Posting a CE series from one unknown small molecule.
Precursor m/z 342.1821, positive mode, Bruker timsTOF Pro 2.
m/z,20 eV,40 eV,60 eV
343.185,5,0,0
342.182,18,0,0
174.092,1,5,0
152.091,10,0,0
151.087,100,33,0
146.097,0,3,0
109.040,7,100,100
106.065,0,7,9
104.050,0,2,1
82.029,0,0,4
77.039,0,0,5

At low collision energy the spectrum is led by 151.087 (C8H11N2O+); at high energy, 109.040 (C5H5N2O+) takes over.
Question: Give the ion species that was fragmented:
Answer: [M+H]+
Question: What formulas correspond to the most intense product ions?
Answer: 151.087 C8H11N2O+, 109.040 C5H5N2O+
Question: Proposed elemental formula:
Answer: C19H23N3O3
Question: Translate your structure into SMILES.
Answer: Cc1c(C(=O)OCC2CC(=O)N(c3ccccc3)C2)cnn1C(C)C
